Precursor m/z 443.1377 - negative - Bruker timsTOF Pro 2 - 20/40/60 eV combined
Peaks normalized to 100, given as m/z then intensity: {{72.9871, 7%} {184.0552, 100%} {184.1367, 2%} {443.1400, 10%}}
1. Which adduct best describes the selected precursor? [M-H]-
2. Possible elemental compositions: C19H23F3N4O3S (+1.5 ppm), C23H31Cl2FOS (-1.6 ppm), C11H27F2N4O10P (+3.8 ppm); 256 CHNOPSFCl formulas within 10 ppm
3. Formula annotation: C19H23F3N4O3S
4. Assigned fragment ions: 184.0552 C7H10N3OS-
5. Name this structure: 1-(3-hydroxy-2-{[2-(trifluoromethyl)phenyl]methyl}propyl)-3-[5-(oxan-4-yl)-1,3,4-thiadiazol-2-yl]urea
6. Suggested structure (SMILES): N(CC(CO)Cc1ccccc1C(F)(F)F)C(=O)Nc1nnc(C2CCOCC2)s1
